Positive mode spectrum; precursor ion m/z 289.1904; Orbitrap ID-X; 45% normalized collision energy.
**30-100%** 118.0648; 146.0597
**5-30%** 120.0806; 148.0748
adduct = [M+H]+
candidate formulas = C12H25ClN6 (+0.7 ppm), C7H22F2N8O2 (-0.9 ppm), C12H24F4N2O (+2.2 ppm), C17H24N2O2 (-2.3 ppm), C10H21FN8O (+3.1 ppm); 6 CHNOPSFCl formulas within 5 ppm
formula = C17H24N2O2
fragments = 148.0748 C9H10NO+; 146.0597 C9H8NO+; 120.0806 C8H10N+; 118.0648 C8H8N+
smiles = CCCC1(CO)CCN(C(=O)c2cccnc2C2CC2)C1
